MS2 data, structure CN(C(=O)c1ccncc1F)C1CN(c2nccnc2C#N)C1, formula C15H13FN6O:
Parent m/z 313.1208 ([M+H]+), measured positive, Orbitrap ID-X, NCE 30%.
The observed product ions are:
| m/z | rel. int. | ion |
|---|---|---|
| 159.066 | 100 | C8H7N4+ |
| 124.019 | 18 | C6H3FNO+ |
| 313.121 | 10 | C15H14FN6O+ |
| 155.061 | 6 | C7H8FN2O+ |
| 133.051 | 6 | C6H5N4+ |
| 137.051 | 5 | C7H6FN2+ |
| 193.077 | 4 | C10H10FN2O+ |
| 56.049 | 3 | C3H6N+ |
